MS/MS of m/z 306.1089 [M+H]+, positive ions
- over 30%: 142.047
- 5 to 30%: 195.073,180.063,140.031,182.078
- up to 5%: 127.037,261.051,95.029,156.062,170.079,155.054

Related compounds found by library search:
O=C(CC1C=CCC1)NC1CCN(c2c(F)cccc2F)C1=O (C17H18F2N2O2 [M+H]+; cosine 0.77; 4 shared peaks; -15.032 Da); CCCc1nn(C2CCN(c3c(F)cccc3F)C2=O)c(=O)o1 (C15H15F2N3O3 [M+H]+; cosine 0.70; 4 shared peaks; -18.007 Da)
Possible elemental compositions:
C13H21FNO2PS (+0.5 ppm), C12H17F2N3O2S (+2.2 ppm), C10H22F2NO3PS (-3.2 ppm), C8H20ClN3O7 (+8.7 ppm); 45 CHNOPSFCl formulas within 10 ppm
Top-ranked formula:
C12H17F2N3O2S
Elucidated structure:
CN(C)S(=O)(=O)NC1CCN(c2ccc(F)cc2F)C1
MS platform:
Bruker timsTOF Pro 2
CE:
40 eV
Collision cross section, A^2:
159.6
